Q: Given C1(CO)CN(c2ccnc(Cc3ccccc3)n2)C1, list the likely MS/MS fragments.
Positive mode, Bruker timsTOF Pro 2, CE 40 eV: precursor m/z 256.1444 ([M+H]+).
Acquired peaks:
msms:
  256.145: 0.14
  226.134: 0.07
  200.116: 0.03
  198.103: 1.00
  197.106: 0.06
  186.103: 0.04
  169.077: 0.05
  130.066: 0.02
  91.055: 0.34
  81.045: 0.08
Ion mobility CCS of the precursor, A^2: 162.8
